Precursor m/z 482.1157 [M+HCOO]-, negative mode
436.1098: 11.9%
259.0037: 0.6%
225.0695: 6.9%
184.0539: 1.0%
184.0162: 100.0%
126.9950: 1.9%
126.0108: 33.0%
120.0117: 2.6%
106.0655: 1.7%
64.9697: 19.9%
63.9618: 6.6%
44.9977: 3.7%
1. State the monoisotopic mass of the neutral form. 437.1176
2. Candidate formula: C20H24ClN3O4S
3. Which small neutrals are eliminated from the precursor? CH2O2 (formic acid from the adduct) to 436.1098
4. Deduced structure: O=C(COc1ccc(Cl)cc1)NCCS(=O)(=O)N1CCN(c2ccccc2)CC1
5. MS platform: Orbitrap ID-X
6. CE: merged NCE 15/20/60
